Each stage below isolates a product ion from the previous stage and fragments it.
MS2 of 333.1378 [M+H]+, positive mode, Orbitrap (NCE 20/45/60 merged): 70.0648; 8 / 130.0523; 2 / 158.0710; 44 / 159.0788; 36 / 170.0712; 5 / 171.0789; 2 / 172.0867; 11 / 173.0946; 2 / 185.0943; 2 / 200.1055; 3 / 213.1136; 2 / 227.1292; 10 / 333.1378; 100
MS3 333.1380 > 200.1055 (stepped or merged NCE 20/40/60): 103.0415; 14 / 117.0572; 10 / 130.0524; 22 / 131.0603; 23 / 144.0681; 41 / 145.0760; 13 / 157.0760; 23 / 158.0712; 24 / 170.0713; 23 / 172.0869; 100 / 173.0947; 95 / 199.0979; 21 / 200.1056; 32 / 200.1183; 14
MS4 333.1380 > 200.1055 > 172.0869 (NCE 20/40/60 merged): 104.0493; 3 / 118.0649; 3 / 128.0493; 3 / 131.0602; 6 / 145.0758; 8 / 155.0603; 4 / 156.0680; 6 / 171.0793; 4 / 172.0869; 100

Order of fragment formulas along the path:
C16H21N4O2S+ -(C5H9O2S)-> C11H12N4+ -(CH2N)-> C10H10N3+
1. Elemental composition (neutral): C16H20N4O2S
2. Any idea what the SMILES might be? n1cnc2ccccc2c1N1CCC(N(C)S(=O)(=O)C2CC2)C1
